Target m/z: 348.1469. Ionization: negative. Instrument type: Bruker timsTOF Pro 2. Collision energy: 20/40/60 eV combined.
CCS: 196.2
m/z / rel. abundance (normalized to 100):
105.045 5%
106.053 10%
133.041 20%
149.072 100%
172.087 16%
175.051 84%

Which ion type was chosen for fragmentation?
[M-H]-
Enter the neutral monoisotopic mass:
349.1539
Precursor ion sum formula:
C19H18N5O2-
Fragment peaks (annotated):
175.051 C9H7N2O2-; 149.072 C8H9N2O-; 133.041 C7H5N2O-
So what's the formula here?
C19H19N5O2
Any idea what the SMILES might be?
CC(=O)Nc1ccc(NC(=O)Nc2nn(-c3ccccc3)cc2C)cc1
What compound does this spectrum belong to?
N-(4-{[(4-methyl-1-phenyl-1H-pyrazol-3-yl)carbamoyl]amino}phenyl)acetamide
